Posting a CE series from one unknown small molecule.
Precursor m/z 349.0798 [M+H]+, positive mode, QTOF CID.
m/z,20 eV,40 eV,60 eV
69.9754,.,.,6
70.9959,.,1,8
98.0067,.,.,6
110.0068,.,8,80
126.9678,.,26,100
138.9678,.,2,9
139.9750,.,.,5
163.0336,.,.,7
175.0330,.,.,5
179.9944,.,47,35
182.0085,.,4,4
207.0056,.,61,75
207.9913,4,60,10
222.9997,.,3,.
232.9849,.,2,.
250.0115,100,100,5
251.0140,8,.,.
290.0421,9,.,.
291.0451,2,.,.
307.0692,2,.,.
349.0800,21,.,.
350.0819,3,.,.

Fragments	250.0115 C10H8N3OS2+; 179.9944 C8H6NS2+
Formula	C15H16N4O2S2
Smiles	CC(=O)NC(C)(C)c1noc(-c2sc(-c3ccsc3)nc2C)n1
